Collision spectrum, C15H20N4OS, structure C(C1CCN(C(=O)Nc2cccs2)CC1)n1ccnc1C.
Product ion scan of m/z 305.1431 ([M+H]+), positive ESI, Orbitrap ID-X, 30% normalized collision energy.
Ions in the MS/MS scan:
<peaks>
98.0963 (100.0) C6H12N+
305.1437 (12.6) C15H21N4OS+
223.0903 (9.6) C11H15N2OS+
83.0602 (7.8) C4H7N2+
180.1497 (3.2) C10H18N3+
178.1340 (2.1) C10H16N3+
206.1291 (2.1) C11H16N3O+
</peaks>
